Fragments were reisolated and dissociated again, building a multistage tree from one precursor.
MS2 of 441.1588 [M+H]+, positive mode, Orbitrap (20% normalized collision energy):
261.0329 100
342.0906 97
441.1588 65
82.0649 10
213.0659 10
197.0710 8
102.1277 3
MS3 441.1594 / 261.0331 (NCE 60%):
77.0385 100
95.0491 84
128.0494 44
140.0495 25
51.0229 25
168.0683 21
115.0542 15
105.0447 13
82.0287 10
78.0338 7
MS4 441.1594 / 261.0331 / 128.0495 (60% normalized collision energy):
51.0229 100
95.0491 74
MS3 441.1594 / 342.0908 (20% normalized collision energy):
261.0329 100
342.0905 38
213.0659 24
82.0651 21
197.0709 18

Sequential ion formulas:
C22H25N4O4S+, minus C10H16N2O gives C12H9N2O3S+
C22H25N4O4S+, minus C5H9NO gives C17H16N3O3S+
FORMULA: C22H24N4O4S
SMILES: O=C1CCCCN1C1CCN(S(=O)(=O)c2cnc3onc(-c4ccccc4)c3c2)CC1
